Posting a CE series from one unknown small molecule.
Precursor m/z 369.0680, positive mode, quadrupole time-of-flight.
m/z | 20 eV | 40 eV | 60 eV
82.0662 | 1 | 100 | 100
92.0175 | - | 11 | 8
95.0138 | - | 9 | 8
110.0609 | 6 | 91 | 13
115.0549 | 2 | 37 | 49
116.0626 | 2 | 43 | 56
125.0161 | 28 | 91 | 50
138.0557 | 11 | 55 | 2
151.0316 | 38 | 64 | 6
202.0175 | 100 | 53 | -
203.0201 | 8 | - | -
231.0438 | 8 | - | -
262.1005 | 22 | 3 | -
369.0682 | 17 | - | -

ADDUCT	[M+H]+
FRAGMENTS	202.0175 C7H8NO4S+, 151.0316 C9H8Cl+, 138.0557 C7H8NO2+, 116.0626 C9H8+, 115.0549 C9H7+, 110.0609 C6H8NO+, 92.0175 C2H6NOS+
FORMULA	C16H17ClN2O4S
SMILES	CN(C)S(=O)(=O)c1ccc(C(=O)NC2CC2c2ccc(Cl)cc2)o1
